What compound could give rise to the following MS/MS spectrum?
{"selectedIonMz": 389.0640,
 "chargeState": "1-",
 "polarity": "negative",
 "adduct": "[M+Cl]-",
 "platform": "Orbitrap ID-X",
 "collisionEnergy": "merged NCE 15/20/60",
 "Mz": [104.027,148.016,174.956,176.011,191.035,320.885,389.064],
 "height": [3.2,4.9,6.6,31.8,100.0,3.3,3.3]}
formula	C16H18O9
smiles	COc1cc2ccc(=O)oc2cc1OC1OC(CO)C(O)C(O)C1O
name	Scopolin
